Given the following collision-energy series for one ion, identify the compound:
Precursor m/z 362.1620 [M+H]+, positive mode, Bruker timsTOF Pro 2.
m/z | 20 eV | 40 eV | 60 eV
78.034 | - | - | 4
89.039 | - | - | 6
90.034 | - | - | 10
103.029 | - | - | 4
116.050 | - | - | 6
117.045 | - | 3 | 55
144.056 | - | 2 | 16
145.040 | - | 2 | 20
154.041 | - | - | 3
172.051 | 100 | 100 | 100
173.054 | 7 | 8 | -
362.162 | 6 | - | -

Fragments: 172.051 C9H6N3O+, 145.040 C8H5N2O+, 144.056 C8H6N3+, 117.045 C7H5N2+, 90.034 C6H4N+
Formula: C20H19N5O2
Smiles: Cc1ccc(N2CCC(NC(=O)c3cccnc3-n3cccn3)C2=O)cc1
